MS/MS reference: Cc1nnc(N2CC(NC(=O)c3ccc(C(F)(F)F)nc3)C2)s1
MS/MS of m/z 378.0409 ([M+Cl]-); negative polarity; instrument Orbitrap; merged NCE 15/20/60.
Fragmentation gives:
m/z	Relative intensity	Ion
41.998	33	CNO-
57.975	59
68.995	27	CF3-
114.013	25	C3H4N3S-
146.022	737	C6H3F3N-
190.012	35
215.044	50	C9H6F3N2O-
342.064	999	C13H11F3N5OS-
378.041	25
